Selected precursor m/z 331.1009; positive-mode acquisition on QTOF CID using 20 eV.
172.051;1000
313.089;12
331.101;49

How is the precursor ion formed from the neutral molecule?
[M+H]+
Candidate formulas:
C15H19FO5S (-0.3 ppm), C11H15F5N4S (-0.4 ppm), C16H12F2N4O2 (+2.4 ppm), C11H18F3N2O4P (-6.1 ppm), C9H9F3N10O (+7.1 ppm); 77 CHNOPSFCl formulas within 10 ppm
Based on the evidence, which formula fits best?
C16H12F2N4O2
Interpreted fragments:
172.051 C9H6N3O+
Single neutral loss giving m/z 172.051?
C7H7F2NO
Enter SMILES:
Fc1cc(NC(=O)c2cnn(-c3ccccc3)n2)cc(F)c1OC
Which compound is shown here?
N-(3,5-difluoro-4-methoxyphenyl)-2-phenyl-2H-1,2,3-triazole-4-carboxamide
